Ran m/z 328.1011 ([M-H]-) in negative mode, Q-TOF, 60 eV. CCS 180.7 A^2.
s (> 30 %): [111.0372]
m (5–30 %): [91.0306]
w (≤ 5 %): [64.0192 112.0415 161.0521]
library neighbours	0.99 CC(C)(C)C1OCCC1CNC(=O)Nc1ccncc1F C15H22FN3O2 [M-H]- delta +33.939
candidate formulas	C18H19NO3S (-0.6 ppm), C16H13F2N5O (-1.3 ppm), C18H17ClFN3 (-3.4 ppm), C15H21Cl2N3O (+6.7 ppm), C9H24N5O2PS2 (-7.7 ppm); 56 CHNOPSFCl formulas within 10 ppm
formula	C16H13F2N5O
precursor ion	C16H12F2N5O-
fragments	91.0306 C5H3N2-
groups	urea, benzene ring, pyridine, imidazole, aryl fluoride
smiles	O=C(NCc1ccc(-n2ccnc2)c(F)c1)Nc1ccncc1F
